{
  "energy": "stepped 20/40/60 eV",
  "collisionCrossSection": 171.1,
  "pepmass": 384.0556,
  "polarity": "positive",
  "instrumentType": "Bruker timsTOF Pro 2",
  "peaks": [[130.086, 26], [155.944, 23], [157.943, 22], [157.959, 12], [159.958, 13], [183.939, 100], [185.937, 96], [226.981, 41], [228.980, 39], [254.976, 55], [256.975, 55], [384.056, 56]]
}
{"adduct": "[M+H]+", "formula": "C15H18BrN3O4", "smiles": "CN(CC(=O)N1CCC(C(=O)O)CC1)C(=O)c1ccncc1Br"}
